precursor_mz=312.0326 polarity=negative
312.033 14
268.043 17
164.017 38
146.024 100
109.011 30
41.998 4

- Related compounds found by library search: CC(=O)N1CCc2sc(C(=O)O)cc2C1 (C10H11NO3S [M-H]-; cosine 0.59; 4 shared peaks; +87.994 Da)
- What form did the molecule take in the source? [M-H]-
- Possible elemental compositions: C8H15N3O6S2 (-1.1 ppm), C16H11NO4S (-3.2 ppm), C6H15ClF3N5S2 (-3.4 ppm); 33 CHNOPSFCl formulas within 5 ppm
- What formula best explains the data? C16H11NO4S
- Diagnostic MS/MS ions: 41.998 = cyanate
- SMILES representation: O=C(O)c1ccccc1SCN1C(=O)c2ccccc2C1=O
- Which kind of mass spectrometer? Orbitrap ID-X
- CE: 15% (normalized)
